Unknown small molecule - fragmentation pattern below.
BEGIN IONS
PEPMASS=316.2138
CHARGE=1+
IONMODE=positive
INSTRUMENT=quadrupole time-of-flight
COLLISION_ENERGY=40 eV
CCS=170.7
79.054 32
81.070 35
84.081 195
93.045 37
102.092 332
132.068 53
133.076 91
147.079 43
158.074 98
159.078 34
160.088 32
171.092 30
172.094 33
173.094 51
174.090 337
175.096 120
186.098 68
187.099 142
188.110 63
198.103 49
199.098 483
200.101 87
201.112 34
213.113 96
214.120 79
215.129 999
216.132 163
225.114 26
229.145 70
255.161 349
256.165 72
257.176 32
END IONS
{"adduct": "[M+H]+", "formula": "C17H25N5O", "rdbe": "8", "smiles": "Cc1cnn(-c2cccc(N3CC(C)N(CCO)C(C)C3)n2)c1"}
